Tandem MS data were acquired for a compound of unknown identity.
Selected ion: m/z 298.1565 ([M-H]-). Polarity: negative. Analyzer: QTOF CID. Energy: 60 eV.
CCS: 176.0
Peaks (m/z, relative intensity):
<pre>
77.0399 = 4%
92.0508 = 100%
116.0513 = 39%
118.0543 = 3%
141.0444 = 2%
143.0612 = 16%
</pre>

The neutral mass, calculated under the [M-H]- assumption, is 298.1565 + 1.0073 = 299.1638 Da.
Of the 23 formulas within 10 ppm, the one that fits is C17H21N3O2 (+1.3 ppm, RDBE 9).
Can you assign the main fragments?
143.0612 C9H7N2-, loss of C8H13NO2
118.0543 C7H6N2-, loss of C10H14NO2
92.0508 C6H6N-, loss of C11H14N2O2
77.0399 C6H5-, loss of C11H15N3O2
Q: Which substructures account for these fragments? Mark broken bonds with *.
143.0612 *c1cnn(-c2ccccc2)c1
77.0399 *c1ccccc1
Identified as rac-(2R,3R)-2-methyl-1-[(1-phenyl-1H-pyrazol-4-yl)methyl]piperidine-3-carboxylic acid (C17H21N3O2); SMILES: C1(C(=O)O)CCCN(Cc2cnn(-c3ccccc3)c2)C1C
